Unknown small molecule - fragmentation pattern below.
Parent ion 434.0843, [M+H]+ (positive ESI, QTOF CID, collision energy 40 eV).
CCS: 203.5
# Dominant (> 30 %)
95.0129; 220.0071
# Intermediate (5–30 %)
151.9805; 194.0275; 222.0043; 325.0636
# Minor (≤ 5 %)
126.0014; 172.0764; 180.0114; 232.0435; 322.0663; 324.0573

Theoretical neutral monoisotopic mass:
433.0766
Ion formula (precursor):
C19H20N3O5S2+
Q: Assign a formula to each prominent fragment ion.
325.0636 C17H13N2O3S+; 220.0071 C10H6NO3S+; 194.0275 C9H8NO2S+; 151.9805 C6H2NO2S+; 95.0129 C5H3O2+
Which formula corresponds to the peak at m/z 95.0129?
C5H3O2+
Which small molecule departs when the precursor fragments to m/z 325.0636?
C2H7NO2S
Molecular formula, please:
C19H19N3O5S2
Unsaturation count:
12
Groups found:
amide; sulfonamide; benzene ring; furan; thiophene
Inferred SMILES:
C(=O)(Nc1ccc(C(=O)Nc2cc(S(=O)(=O)N(C)C)ccc2C)s1)c1ccco1
Name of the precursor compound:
N-(5-{[5-(dimethylsulfamoyl)-2-methylphenyl]carbamoyl}thiophen-2-yl)furan-2-carboxamide
